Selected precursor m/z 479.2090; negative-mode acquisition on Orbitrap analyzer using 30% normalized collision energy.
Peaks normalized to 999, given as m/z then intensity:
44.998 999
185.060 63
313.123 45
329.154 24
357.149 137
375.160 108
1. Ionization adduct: [M+HCOO]-
2. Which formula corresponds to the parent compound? C24H31FO6
3. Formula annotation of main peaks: 185.060 C12H9O2-
4. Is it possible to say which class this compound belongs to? Lipids and lipid-like molecules > Steroids and steroid derivatives > Hydroxysteroids
5. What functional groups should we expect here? ketone; alcohol; steroid-type tetracycle
6. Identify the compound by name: flunisolide
7. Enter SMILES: O=C(CO)C12OC(C)(C)OC1CC1C3CC(F)C4=CC(=O)C=CC4(C)C3C(O)CC12C
